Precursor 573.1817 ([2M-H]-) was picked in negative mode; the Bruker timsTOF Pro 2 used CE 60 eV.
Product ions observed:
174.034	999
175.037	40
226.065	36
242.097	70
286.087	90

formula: C11H17N3O4S
smiles: O=S(=O)(NC1(CC(=O)O)CCC1)c1cn(C)c(C)n1
name: 2-[1-(1,2-dimethyl-1H-imidazole-4-sulfonamido)cyclobutyl]acetic acid
